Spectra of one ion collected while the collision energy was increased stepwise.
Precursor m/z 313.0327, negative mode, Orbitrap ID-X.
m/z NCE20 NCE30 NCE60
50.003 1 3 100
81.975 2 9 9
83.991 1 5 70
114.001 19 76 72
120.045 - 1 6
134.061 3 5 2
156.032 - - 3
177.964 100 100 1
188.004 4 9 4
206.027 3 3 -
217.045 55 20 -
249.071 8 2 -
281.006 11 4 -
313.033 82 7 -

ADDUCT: [M-H]-
FRAGMENTS: 281.006 C11H9N2O3S2-, 177.964 C4H4NO3S2-, 114.001 C4H4NOS-, 83.991 C3H2NS-
FORMULA: C12H14N2O4S2
SMILES: CCN(c1cccc(O)c1)S(=O)(=O)c1csnc1OC
